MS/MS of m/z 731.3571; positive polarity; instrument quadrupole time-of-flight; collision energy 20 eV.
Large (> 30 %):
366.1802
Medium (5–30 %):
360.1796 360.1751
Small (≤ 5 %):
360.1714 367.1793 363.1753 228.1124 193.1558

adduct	[2M+H]+
neutral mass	365.1739
formula	C21H23N3O3
precursor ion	C42H47N6O6+
fragments	366.1802 C21H24N3O3+
groups	amide, methoxy, benzene ring, pyridine, pyrrolidine, imidazole
smiles	COc1ccc(C2CCCN2C(=O)c2cn3ccc(C)cc3n2)c(OC)c1
name	2-(2,4-dimethoxyphenyl)-1-{7-methylimidazo[1,2-a]pyridine-2-carbonyl}pyrrolidine
